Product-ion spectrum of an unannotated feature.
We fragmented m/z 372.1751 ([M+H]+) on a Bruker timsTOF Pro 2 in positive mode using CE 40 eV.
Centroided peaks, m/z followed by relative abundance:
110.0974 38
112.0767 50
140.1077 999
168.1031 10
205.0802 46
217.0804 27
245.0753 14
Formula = C20H25N3O2S
Smiles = N(C(=O)CN1CCOC2(CCC2)C1)c1ncc(Cc2cccc(C)c2)s1
Name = N-{5-[(3-methylphenyl)methyl]-1,3-thiazol-2-yl}-2-{5-oxa-8-azaspiro[3.5]nonan-8-yl}acetamide
